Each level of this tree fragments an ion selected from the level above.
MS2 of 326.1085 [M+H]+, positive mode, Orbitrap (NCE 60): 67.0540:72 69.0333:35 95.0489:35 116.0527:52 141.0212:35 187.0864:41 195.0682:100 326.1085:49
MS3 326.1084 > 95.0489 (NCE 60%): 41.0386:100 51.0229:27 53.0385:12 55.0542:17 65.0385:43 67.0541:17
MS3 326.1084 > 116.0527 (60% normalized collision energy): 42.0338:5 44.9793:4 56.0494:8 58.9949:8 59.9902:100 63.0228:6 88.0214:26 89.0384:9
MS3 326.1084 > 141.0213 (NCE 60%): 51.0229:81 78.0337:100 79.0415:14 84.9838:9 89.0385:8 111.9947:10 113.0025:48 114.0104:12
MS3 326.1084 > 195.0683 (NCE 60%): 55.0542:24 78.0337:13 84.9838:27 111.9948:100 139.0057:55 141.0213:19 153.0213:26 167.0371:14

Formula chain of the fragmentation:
C15H21ClN3OS+ -(C9H14ClN3S)-> C6H7O+
C15H21ClN3OS+ -(C10H11ClN2O)-> C5H10NS+
C15H21ClN3OS+ -(C9H15NOS)-> C6H6ClN2+
C15H21ClN3OS+ -(C5H9NOS)-> C10H12ClN2+
Question: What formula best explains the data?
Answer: C15H20ClN3OS
Question: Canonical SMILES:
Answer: O=C(C1CCCN(c2ccncc2Cl)C1)N1CCSCC1
